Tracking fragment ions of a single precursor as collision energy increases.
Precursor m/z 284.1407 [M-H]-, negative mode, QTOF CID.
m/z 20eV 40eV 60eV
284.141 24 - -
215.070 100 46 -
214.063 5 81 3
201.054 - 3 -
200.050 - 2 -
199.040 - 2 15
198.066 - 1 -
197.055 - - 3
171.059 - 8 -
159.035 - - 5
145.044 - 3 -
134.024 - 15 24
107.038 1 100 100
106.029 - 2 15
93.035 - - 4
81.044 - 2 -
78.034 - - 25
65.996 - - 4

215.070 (C11H9N3O2-) rules the low-energy spectrum, and 107.038 (C6H5NO-) rules the high-energy one.
Give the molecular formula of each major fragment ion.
215.070 C11H9N3O2-; 214.063 C11H8N3O2-; 134.024 C7H4NO2-; 107.038 C6H5NO-; 106.029 C6H4NO-; 78.034 C5H4N-
Formula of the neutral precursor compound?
C16H19N3O2
Proposed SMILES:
c1(OC2CCCC2)ccc(NC(=O)c2cnn(C)c2)cc1
Name:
N-[4-(cyclopentyloxy)phenyl]-1-methyl-1H-pyrazole-4-carboxamide
